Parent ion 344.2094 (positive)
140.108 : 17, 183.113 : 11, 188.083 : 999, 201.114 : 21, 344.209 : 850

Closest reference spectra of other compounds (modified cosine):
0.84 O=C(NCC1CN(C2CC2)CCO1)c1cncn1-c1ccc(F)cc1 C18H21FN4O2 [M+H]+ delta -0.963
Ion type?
[M+H]+
So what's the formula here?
C18H25N5O2
Rings/DBs:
9
2D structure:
C1COC(CNC(=O)c2c(C)nn3c(C)cc(C)nc23)CN1C1CC1
Instrument:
Bruker timsTOF Pro 2
Collision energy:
20 eV
Collision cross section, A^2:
182.7
